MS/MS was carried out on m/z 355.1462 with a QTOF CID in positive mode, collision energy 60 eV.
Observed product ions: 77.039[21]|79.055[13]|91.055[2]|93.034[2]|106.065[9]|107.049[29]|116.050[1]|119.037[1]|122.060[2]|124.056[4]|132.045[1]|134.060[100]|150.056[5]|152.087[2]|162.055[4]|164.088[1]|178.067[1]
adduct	[M+H]+
neutral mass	354.1380
precursor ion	C20H20FN2O3+
fragments	162.055 C9H8NO2+, 134.060 C8H8NO+, 124.056 C7H7FN+, 107.049 C7H7O+, 106.065 C7H8N+, 79.055 C6H7+, 77.039 C6H5+
diagnostic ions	91.055 = benzyl/tropylium; 77.039 = phenyl
formula	C20H19FN2O3
rdbe	12
groups	amide; lactam; benzene ring; aryl fluoride
smiles	O=C(CCN1C(=O)COc2ccccc21)N1CCCc2ccc(F)cc21
